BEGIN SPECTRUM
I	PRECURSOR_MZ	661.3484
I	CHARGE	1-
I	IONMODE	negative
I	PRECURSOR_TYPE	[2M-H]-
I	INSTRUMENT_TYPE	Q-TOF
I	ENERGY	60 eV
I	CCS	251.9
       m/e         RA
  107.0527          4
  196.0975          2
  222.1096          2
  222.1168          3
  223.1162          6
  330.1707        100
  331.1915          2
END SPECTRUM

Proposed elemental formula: C19H25NO4
Annotated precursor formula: C38H49N2O8-
What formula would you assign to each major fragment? 330.1707 C19H24NO4-
Structure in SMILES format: CC(Cc1cccc(O)c1)NC(=O)C12CCC(C(=O)O)(CC1)CC2
